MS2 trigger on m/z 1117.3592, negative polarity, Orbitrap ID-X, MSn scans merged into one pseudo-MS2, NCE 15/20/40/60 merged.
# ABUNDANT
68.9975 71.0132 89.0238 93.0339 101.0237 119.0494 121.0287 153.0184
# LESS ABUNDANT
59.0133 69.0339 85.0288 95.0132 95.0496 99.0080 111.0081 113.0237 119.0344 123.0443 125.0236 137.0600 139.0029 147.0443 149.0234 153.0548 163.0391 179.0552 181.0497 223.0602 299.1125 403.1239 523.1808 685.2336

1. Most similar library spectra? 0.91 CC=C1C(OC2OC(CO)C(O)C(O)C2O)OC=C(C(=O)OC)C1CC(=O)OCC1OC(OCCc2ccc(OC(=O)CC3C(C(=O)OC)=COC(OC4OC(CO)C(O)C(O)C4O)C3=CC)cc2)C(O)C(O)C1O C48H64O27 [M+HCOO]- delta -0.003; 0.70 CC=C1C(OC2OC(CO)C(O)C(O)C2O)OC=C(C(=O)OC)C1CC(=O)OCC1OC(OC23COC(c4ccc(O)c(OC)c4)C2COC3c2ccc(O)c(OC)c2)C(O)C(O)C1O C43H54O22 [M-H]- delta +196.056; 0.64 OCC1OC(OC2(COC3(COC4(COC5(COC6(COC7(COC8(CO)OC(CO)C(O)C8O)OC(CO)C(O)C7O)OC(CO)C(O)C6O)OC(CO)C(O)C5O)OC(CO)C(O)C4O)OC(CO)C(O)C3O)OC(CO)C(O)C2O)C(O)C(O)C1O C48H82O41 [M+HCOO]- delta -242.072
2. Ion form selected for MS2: [M+HCOO]-
3. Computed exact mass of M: 1072.3635
4. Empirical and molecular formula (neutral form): C48H64O27
5. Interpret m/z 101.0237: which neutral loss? C45H60O26
6. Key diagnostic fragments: 113.0237 = hexuronic-acid or hexose ring fragment, 59.0133 = acetate or sugar cross-ring ion
7. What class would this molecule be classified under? Lipids and lipid-like molecules / Saccharolipids
8. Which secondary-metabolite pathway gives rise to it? Terpenoids; Monoterpenoids
9. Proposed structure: C(=O)(CC1C(C(=O)OC)=COC(OC2OC(CO)C(O)C(O)C2O)C1=CC)OCC1OC(OCCc2ccc(O)cc2)C(OC(=O)CC2C(C(=O)OC)=COC(OC3OC(CO)C(O)C(O)C3O)C2=CC)C(O)C1O
10. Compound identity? Oleonuezhenide
11. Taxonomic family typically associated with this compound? Oleaceae
